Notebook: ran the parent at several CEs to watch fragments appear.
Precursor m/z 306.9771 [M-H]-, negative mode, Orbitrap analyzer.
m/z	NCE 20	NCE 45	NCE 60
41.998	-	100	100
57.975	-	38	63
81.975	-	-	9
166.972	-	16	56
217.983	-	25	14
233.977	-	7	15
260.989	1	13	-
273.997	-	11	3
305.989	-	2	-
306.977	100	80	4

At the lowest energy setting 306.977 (C13H8ClN2OS2-) is the base peak; at the highest, 41.998 (CNO-) is.
List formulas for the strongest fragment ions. 260.989 C12H6ClN2OS-, 41.998 CNO-
Molecular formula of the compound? C13H9ClN2OS2
Compound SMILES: CSc1nc2scc(-c3ccc(Cl)cc3)c2c(=O)[nH]1
Compound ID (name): 5-(4-chlorophenyl)-2-(methylsulfanyl)thieno[2,3-d]pyrimidin-4(3H)-one
